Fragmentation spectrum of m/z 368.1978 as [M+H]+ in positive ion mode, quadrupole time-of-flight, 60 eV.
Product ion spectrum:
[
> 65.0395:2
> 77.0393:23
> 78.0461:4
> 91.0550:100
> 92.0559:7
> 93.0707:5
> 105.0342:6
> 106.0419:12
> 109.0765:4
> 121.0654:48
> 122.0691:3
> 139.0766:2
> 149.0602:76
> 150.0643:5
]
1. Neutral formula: C21H25N3O3
2. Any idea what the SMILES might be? COc1cc(C(=O)N2CCCC(C(=O)Nc3ccc(C)cn3)C2)ccc1C
